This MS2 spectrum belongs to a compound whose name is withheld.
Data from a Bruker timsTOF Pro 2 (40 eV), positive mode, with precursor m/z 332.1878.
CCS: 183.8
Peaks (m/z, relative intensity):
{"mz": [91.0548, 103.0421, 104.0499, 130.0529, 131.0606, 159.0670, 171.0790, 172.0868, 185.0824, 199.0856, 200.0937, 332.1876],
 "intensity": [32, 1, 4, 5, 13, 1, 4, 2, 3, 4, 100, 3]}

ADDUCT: [M+H]+
PRECURSOR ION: C20H22N5+
DIAGNOSTIC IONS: 91.0548 = benzyl/tropylium
FORMULA: C20H21N5
RDBE: 13
GROUPS: aniline nitrogen, benzene ring
SMILES: N(c1nn2c(C)nnc2c2ccccc12)C(CCC)c1ccccc1
NAME: 3-methyl-N-(1-phenylbutyl)-[1,2,4]triazolo[3,4-a]phthalazin-6-amine
